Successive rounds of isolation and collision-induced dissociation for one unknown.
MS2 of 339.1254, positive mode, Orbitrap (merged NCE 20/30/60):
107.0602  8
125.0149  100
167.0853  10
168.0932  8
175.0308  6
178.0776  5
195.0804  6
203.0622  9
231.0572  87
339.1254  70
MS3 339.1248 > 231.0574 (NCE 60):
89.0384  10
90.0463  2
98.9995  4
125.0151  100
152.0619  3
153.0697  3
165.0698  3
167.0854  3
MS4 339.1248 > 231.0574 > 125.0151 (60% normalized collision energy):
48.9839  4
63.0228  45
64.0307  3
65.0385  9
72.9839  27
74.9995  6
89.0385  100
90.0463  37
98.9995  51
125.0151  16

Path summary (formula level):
C20H20ClN2O+ -(C6H8N2)-> C14H12ClO+ -(C7H6O)-> C7H6Cl+
Which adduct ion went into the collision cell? [M+H]+
Molecular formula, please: C20H19ClN2O
Predicted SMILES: Clc1ccc(COc2cccc(CNCc3ccccn3)c2)cc1
Annotated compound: N-{3-[(4-chlorobenzyl)oxy]benzyl}-N-(2-pyridinylmethyl)amine
